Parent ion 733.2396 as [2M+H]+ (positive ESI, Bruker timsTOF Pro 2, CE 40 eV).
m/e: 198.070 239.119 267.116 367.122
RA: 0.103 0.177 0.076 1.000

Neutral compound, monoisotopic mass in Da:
366.1150
Elemental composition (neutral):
C19H18N4O2S
Structure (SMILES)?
c1nc2ccccc2cc1CC(=O)N1CCCC1C(=O)Nc1nccs1
